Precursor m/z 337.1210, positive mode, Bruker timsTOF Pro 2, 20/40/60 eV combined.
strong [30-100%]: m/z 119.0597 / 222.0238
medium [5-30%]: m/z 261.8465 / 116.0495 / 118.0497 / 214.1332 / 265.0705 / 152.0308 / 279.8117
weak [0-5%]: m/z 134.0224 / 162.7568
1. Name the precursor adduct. [M+H]+
2. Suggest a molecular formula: C16H20N2O4S
3. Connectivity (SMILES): Cc1nc(S(=O)(=O)NC2(C)CCOCC2)c(-c2ccccc2)o1
4. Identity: 2-methyl-N-(4-methyloxan-4-yl)-5-phenyl-1,3-oxazole-4-sulfonamide
